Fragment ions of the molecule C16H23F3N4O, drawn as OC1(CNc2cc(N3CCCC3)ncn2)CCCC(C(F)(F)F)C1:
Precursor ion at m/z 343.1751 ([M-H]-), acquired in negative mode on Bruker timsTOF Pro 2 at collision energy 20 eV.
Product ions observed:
big peaks [30-100%] | 305.159 [C13H20F3N4O-],323.169 [C16H21F2N4O-],343.174 [C16H22F3N4O-]
mid-size peaks [5-30%] | 303.161 [C16H20FN4O-]
small peaks [0-5%] | 145.046,163.098 [C8H11N4-],283.169
